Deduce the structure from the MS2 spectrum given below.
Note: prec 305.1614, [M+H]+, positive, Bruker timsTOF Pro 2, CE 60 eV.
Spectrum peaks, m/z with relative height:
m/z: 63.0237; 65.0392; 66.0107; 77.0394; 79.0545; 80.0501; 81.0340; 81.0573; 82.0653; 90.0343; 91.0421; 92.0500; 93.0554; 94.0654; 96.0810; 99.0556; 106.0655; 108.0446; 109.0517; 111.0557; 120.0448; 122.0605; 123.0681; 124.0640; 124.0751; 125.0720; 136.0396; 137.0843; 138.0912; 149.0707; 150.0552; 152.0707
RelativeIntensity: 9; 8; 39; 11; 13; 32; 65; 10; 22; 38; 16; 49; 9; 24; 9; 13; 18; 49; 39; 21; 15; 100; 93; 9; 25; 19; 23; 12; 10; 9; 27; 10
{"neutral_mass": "304.1535", "precursor_ion": "C15H21N4O3+", "fragments": "122.0605 C7H8NO+, 108.0446 C6H6NO+, 92.0500 C6H6N+, 90.0343 C6H4N+, 81.0340 C5H5O+", "formula": "C15H20N4O3", "rdbe": "8", "groups": "amide; methoxy; urea; pyridine; piperidine", "smiles": "COc1cc(C(=O)N2CCC3C(C2)NC(=O)N3C)cc(C)n1"}
